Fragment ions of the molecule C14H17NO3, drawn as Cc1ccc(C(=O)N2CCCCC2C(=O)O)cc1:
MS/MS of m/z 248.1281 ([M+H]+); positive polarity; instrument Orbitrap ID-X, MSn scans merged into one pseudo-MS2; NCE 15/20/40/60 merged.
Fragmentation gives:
{248.1279, 12} C14H18NO3+,{202.1226, 5} C13H16NO+,{119.0490, 94} C8H7O+,{109.0646, 21},{91.0541, 100} C7H7+,{84.0806, 17} C5H10N+,{65.0384, 74} C5H5+,{63.0228, 3} C5H3+,{51.0229, 2} C4H3+
